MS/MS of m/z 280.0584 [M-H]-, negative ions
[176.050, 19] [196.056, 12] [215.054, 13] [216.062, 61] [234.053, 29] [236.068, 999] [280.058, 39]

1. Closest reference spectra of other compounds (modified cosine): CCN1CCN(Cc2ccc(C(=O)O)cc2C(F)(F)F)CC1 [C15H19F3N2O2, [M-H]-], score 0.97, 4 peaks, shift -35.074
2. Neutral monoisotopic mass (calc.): 281.0664
3. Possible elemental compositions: C6H14F3N3O4S (-0.1 ppm), C8H12FN3O7 (-0.9 ppm), C14H10F3NO2 (-2.4 ppm), C9H16NO7P (-2.7 ppm); 18 CHNOPSFCl formulas within 5 ppm
4. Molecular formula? C14H10F3NO2
5. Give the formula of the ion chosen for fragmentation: C14H9F3NO2-
6. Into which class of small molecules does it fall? Benzenoids > Benzene and substituted derivatives > Benzoic acids and derivatives
7. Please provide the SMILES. O=C(O)c1ccccc1Nc1cccc(C(F)(F)F)c1
8. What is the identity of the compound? flufenamic acid
9. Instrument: Orbitrap ID-X
10. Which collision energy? NCE 30%
